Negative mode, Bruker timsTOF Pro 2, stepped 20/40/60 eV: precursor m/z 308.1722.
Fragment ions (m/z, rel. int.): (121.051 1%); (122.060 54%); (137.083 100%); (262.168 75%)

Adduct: [M+HCOO]-
Formula: C13H21N5O
Fragments: 262.168 C13H20N5O-; 137.083 C6H9N4-; 122.060 C7H8NO-
Smiles: CC(NC(=O)Nc1cnc(N(C)C)nc1)C1CCC1
